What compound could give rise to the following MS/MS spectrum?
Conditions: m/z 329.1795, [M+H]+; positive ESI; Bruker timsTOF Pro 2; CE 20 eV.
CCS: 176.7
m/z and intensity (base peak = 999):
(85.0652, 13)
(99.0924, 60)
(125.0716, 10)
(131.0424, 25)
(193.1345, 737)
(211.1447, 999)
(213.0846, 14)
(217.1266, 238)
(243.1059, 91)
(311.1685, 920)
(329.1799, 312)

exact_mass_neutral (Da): 328.1711
Formula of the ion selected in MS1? C15H23F2N4O2+
Assign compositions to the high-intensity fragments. 311.1685 C15H21F2N4O+; 217.1266 C9H15F2N4+; 211.1447 C11H19N2O2+
Q: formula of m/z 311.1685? C15H21F2N4O+
What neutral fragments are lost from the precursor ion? H2O (water) to 311.1685
Chemical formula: C15H22F2N4O2
IHD? 6
Contained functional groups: amide; alcohol; tertiary amine; piperazine; imidazole
Proposed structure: CC(O)(C(=O)N1CCN(Cc2nccn2C(F)F)CC1)C1CC1
